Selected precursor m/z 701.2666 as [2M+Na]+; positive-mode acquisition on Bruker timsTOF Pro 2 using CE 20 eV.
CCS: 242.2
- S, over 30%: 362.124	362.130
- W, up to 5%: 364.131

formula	C19H18FN3O2
